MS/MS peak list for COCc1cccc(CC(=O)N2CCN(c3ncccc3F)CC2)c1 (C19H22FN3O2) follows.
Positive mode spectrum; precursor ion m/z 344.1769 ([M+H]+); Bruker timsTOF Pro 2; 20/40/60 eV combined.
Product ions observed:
strong (>30%): 312.151 180.094
medium (5-30%): 179.086 139.068 137.052 125.052 113.052 105.071
